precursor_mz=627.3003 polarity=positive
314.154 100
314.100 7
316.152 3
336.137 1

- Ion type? [2M+H]+
- Theoretical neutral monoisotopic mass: 313.1460
- Assigned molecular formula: C14H23N3O3S
- MS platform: Bruker timsTOF Pro 2
- Energy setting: 20 eV
- Collision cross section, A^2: 243.2
